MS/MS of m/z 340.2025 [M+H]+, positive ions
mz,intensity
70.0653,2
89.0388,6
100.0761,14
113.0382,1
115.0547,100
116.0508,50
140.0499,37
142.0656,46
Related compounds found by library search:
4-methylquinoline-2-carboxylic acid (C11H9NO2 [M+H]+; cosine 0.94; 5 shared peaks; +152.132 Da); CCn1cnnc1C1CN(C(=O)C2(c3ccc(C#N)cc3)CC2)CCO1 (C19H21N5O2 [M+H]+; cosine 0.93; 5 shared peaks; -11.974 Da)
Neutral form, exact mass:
339.1947
Chemical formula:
C20H25N3O2
Which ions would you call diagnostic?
100.0761 = methylene-morpholinium
Best-matching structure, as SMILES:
C1CN(CC2CCN(C(=O)C3(c4ccc(C#N)cc4)CC3)C2)CCO1
Putative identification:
4-(1-{3-[(morpholin-4-yl)methyl]pyrrolidine-1-carbonyl}cyclopropyl)benzonitrile
MS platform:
Bruker timsTOF Pro 2
Which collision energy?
60 eV
Collision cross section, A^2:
182.7
